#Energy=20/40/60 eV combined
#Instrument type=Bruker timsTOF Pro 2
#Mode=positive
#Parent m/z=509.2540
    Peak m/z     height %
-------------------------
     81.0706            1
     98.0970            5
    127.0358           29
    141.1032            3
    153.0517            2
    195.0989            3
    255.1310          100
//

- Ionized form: [2M+H]+
- State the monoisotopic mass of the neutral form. 254.1231
- Top-ranked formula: C13H16F2N2O
- What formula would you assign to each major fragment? 127.0358 C7H5F2+; 98.0970 C6H12N+
- Report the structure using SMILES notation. NC(=O)NCC1(c2ccc(F)cc2F)CCCC1
